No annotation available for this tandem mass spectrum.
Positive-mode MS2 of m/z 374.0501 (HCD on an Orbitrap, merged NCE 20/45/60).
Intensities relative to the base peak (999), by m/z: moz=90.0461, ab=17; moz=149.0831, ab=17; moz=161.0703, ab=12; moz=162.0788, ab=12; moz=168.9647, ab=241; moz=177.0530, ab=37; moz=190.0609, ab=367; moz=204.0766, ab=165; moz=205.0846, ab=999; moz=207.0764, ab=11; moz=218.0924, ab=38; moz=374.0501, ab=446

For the [M+H]+ case the neutral comes to 374.0501 - 1.0073 = 373.0428 Da.
Elemental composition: C17H16BrN3O2, +0.6 ppm, RDBE 11.
Candidate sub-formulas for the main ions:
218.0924 C11H12N3O2+, loss of C6H5Br
205.0846 C10H11N3O2+, loss of C7H6Br
204.0766 C10H10N3O2+, loss of C7H7Br
190.0609 C9H8N3O2+, loss of C8H9Br
168.9647 C7H6Br+, loss of C10H11N3O2
Annotation: O=c1[nH]n2c(=O)c3c([nH]c2c1Cc1cccc(Br)c1)CCCC3, C17H16BrN3O2
